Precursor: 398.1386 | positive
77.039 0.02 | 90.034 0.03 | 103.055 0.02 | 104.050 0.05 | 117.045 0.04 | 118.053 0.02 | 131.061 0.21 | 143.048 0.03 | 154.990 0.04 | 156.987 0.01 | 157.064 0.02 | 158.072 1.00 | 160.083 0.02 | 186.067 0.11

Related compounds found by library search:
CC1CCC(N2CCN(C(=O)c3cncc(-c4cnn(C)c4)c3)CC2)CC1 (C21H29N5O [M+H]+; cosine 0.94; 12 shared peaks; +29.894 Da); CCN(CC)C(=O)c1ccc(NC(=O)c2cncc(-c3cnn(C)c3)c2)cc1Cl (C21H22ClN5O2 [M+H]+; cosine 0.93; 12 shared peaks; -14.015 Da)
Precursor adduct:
[M+H]+
Top-ranked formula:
C20H20ClN5O2
Predicted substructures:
amide; benzene ring; pyridine; pyrazole; aryl chloride
Enter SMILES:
CCCNC(=O)c1ccc(NC(=O)c2cncc(-c3cnn(C)c3)c2)cc1Cl
MS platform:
Bruker timsTOF Pro 2
Energy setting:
60 eV
Collision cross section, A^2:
196.5
